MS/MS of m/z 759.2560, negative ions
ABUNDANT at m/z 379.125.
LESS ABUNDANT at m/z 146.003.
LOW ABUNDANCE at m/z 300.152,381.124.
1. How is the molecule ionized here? [2M-H]-
2. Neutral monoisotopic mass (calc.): 380.1318
3. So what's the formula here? C17H21FN4O3S
4. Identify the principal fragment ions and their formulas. 146.003 C3H4N3O2S-
5. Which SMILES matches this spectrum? NS(=O)(=O)c1cnn(CCC(=O)NC(c2ccc(F)cc2)C2CCC2)c1
6. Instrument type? Bruker timsTOF Pro 2
7. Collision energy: 40 eV
8. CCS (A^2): 257.7
